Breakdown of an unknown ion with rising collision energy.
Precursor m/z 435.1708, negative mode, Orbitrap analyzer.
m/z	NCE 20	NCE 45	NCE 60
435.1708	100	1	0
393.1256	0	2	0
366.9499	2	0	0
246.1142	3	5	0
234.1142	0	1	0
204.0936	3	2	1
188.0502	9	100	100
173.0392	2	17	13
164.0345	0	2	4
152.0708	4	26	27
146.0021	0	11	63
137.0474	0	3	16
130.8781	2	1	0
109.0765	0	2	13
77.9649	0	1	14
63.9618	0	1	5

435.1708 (C20H27N4O5S-) is most intense at low collision energy but is overtaken by 188.0502 (C6H10N3O2S-) at high collision energy.
Question: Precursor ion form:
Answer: [M-H]-
Question: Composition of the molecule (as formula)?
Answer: C20H28N4O5S
Question: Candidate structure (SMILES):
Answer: COc1cc(NC(=O)C2CCN(S(=O)(=O)c3cn(C(C)C)cn3)CC2)cc(OC)c1
Question: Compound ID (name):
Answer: N-(3,5-DIMETHOXYPHENYL)-1-{[1-(PROPAN-2-YL)-1H-IMIDAZOL-4-YL]SULFONYL}PIPERIDINE-4-CARBOXAMIDE
